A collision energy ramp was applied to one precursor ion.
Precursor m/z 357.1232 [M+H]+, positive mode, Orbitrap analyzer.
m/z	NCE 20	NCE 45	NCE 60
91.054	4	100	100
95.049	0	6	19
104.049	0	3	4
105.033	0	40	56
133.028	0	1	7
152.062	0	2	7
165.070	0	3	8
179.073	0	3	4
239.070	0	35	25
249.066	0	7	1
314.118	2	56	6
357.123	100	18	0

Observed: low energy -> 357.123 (C22H17N2O3+) base peak; high energy -> 91.054 (C7H7+) base peak.
{"formula": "C22H16N2O3", "smiles": "O=C(OCc1ccccc1)c1cccc(-c2nnc(-c3ccccc3)o2)c1"}
